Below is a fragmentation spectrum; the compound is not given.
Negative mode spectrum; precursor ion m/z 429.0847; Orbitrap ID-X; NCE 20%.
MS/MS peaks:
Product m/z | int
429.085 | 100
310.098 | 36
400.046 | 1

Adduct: [M-H]-
Formula: C15H22N6O3S3
Smiles: c1nc(S(=O)(=O)N2CCC(C(=O)Nc3nnc(SCC)s3)CC2)cn1CC
Name: 1-[(1-ETHYL-1H-IMIDAZOL-4-YL)SULFONYL]-N-[5-(ETHYLSULFANYL)-1,3,4-THIADIAZOL-2-YL]PIPERIDINE-4-CARBOXAMIDE
